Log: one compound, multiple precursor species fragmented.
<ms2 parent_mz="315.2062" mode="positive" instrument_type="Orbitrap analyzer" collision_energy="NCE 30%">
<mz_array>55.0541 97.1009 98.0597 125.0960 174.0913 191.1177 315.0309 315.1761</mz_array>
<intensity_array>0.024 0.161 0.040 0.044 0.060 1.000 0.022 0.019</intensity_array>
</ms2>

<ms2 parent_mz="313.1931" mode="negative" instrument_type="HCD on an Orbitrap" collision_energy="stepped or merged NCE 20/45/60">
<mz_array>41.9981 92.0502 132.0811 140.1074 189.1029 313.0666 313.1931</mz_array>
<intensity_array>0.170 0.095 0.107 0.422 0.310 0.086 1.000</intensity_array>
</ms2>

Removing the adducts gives 314.1989 from 315.2062 as [M+H]+; 314.2004 from 313.1931 as [M-H]-.
Question: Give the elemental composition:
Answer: C19H26N2O2
Question: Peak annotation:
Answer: from the [M-H]- precursor, 189.1029 C11H13N2O-; 140.1074 C8H14NO-; 132.0811 C9H10N-; 92.0502 C6H6N-; 41.9981 CNO-
Question: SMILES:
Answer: O=C(CC1CCCCC1)NCC1CC(=O)N(c2ccccc2)C1
